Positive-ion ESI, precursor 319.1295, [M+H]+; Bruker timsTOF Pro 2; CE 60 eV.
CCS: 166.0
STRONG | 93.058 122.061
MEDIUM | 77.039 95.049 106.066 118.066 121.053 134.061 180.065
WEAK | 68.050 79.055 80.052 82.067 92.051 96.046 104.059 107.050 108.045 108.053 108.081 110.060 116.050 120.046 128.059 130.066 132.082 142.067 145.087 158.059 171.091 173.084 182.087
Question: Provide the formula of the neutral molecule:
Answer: C16H18N2O5
Question: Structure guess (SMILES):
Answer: n1oc(C)c(CC(=O)Nc2ccc(OCC(=O)O)cc2C)c1C
Question: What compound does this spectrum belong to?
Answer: 2-{4-[2-(3,5-dimethyl-1,2-oxazol-4-yl)acetamido]-3-methylphenoxy}acetic acid
